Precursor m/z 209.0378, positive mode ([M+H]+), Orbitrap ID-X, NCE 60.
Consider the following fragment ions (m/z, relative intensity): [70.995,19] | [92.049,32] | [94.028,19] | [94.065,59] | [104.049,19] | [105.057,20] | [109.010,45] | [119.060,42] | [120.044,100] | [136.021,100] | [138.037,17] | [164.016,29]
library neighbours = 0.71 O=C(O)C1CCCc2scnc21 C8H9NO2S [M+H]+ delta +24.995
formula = C9H8N2O2S
smiles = Cc1ncsc1-c1c[nH]cc1C(=O)O
